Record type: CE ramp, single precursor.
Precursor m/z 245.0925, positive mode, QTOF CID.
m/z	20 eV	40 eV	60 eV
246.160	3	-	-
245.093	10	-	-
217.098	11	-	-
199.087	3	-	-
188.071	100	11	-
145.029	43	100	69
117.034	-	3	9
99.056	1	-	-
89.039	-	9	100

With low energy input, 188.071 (C11H10NO2+) is the prominent product ion; with high energy input, 89.039 (C7H5+) is.
Which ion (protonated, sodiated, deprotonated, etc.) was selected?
[M+H]+
What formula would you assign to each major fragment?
217.098 C12H13N2O2+, 188.071 C11H10NO2+, 145.029 C9H5O2+, 89.039 C7H5+
Which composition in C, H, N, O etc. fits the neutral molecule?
C13H12N2O3
Which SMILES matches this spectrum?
O=C1CN(C(=O)c2coc3ccccc23)CCN1
